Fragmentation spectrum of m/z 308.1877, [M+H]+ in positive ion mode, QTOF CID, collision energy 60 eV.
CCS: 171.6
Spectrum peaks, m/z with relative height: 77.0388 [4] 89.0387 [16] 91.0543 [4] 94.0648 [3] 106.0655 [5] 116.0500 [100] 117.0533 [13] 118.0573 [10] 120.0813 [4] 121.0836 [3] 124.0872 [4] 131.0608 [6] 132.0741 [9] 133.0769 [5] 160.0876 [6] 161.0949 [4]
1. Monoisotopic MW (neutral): 307.1797
2. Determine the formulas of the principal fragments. 131.0608 C8H7N2+; 116.0500 C8H6N+; 89.0387 C7H5+
3. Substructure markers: 91.0543 = benzyl/tropylium; 77.0388 = phenyl
4. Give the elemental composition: C18H21N5
5. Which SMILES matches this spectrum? C(#N)c1ccccc1CN1CCCC1c1ccc(N(C)C)nn1
